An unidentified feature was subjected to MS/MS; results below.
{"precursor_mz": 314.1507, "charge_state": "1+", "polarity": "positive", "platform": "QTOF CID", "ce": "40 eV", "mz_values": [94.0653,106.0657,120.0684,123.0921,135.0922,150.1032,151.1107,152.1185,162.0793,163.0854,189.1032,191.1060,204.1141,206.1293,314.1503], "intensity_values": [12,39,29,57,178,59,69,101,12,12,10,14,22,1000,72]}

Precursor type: [M+H]+. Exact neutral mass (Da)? 313.1426. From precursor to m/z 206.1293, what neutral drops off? C6H4O2. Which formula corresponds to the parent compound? C17H19N3O3. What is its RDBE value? 10. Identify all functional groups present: amide, aniline nitrogen, benzene ring, pyridine. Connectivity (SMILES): N(Cc1ccnc(N(C)C)c1)C(=O)C1COc2ccccc2O1.
